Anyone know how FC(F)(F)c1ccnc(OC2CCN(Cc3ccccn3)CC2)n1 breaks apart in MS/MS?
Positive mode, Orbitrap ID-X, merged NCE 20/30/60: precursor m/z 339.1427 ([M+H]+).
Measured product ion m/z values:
55.0539 3 C4H7+
68.0490 7 C4H6N+
82.0647 4 C5H8N+
83.0725 10 C5H9N+
92.0490 4 C6H6N+
93.0569 6
96.0803 4 C6H10N+
110.0596 14 C6H8NO+
121.0756 30 C7H9N2+
144.0803 4 C10H10N+
175.1229 100 C11H15N2+
339.1421 28 C16H18F3N4O+
